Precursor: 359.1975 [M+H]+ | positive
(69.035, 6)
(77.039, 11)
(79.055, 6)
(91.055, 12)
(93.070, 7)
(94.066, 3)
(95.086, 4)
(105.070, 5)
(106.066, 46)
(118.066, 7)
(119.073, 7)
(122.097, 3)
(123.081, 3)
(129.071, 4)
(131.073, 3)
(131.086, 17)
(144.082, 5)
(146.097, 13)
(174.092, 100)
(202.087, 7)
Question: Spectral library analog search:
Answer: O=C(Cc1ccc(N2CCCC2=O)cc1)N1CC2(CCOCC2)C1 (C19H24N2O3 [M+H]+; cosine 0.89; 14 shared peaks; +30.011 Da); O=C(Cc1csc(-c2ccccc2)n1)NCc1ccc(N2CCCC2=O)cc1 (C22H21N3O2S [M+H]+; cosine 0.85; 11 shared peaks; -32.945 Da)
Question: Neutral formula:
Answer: C20H26N2O4
Question: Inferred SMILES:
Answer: O=C(Cc1ccc(N2CCCC2=O)cc1)NC1CC(O)C12CCOCC2
Question: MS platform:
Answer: Bruker timsTOF Pro 2
Question: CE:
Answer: 60 eV
Question: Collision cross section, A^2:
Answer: 180.0
